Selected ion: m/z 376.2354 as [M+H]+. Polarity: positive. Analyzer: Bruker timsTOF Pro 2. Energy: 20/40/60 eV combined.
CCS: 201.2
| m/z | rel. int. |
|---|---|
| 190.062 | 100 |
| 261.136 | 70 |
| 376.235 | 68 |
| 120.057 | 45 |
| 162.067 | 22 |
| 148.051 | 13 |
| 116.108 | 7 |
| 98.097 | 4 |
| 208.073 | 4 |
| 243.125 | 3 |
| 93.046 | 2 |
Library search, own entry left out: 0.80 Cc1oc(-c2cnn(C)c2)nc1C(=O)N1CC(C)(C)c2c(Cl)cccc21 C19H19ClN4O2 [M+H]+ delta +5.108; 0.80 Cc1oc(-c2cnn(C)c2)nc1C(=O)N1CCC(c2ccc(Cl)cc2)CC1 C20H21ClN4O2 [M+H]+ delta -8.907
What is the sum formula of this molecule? C19H29N5O3
Give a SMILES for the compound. Cc1oc(-c2cnn(C)c2)nc1C(=O)NCC(C)(C)N1CC(C)OC(C)C1
